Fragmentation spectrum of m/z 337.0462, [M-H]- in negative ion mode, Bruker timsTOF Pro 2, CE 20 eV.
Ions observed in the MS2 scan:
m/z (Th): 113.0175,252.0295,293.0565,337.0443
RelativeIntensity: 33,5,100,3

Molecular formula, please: C15H12F2N2O3S. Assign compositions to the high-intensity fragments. 293.0565 C14H11F2N2OS-, 113.0175 C4H5N2S-. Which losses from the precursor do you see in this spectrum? CO2 (carbon dioxide) to 293.0565. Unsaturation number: 10. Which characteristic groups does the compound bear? carboxylic acid, amide, benzene ring, thiazole, aryl fluoride. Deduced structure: O=C(O)c1csc(CNC(=O)C2CC2c2ccc(F)cc2F)n1.
